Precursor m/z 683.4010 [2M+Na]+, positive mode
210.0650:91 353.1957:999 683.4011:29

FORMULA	C18H26N4O2
PRECURSOR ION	C36H52N8NaO4+
FRAGMENTS	353.1957 C18H26N4NaO2+; 210.0650 C10H9N3NaO+
RDBE	8
SMILES	Cc1cccc2nc(CNC(=O)N3CCOCC3CC(C)C)cn12
INSTRUMENT	Bruker timsTOF Pro 2
COLLISION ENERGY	20/40/60 eV combined
CCS	262.5
